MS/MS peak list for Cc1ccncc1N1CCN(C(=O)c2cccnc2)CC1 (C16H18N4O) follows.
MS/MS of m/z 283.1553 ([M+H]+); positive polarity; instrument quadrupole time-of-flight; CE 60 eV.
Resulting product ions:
78.0348 999
80.0503 125
92.0500 84
93.0578 129
94.0654 61
106.0294 257
106.0657 46
107.0610 57
108.0450 81
117.0581 35
119.0610 177
121.0765 188
131.0608 63
132.0677 36
133.0768 69
135.0926 51
